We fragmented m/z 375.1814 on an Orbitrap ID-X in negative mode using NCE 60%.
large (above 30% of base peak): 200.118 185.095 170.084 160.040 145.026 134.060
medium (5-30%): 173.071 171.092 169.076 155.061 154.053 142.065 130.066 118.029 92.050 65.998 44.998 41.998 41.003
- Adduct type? [M-H]-
- Monoisotopic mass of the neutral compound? 376.1899
- Formulas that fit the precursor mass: C17H24F4N4O (+0.1 ppm), C19H30F2O3S (+0.8 ppm), C11H26F2N6O6 (+1.3 ppm), C14H25F5N4O2 (-2.9 ppm), C22H24N4O2 (-3.3 ppm); 36 CHNOPSFCl formulas within 5 ppm
- What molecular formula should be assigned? C22H24N4O2
- Fragment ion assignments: 200.118 C12H14N3-, 160.040 C9H6NO2-, 134.060 C8H8NO-
- RDBE: 13
- Identify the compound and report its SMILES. CC(=O)c1cccc(NC(=O)Cn2cc(-c3ccc(C)cc3)c(N(C)C)n2)c1
